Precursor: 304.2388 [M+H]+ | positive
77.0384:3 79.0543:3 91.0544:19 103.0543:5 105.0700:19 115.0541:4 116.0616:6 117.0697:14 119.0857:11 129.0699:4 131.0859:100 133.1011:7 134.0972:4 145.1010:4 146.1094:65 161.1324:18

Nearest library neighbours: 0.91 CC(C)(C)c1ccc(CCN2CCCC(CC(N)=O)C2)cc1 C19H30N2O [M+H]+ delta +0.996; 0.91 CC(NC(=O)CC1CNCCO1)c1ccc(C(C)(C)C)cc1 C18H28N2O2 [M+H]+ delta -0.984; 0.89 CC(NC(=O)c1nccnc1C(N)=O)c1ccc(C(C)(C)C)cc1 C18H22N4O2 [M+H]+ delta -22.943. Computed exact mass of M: 303.2311. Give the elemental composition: C18H29N3O. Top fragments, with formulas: 146.1094 C11H14+, 131.0859 C10H11+, 105.0700 C8H9+. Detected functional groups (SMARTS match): tertiary amine, urea, benzene ring. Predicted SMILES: NC(=O)N1CCCN(CCc2ccc(C(C)(C)C)cc2)CC1. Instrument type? Bruker timsTOF Pro 2. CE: 60 eV. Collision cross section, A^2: 172.9.
